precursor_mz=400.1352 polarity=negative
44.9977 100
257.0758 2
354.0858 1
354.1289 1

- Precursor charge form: [M+HCOO]-
- State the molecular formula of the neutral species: C16H22FN3O3S
- Annotation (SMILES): O=C(NC1CCC1)N1CCCN(S(=O)(=O)c2ccc(F)cc2)CC1
- MS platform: Orbitrap ID-X
- Collision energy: NCE 20
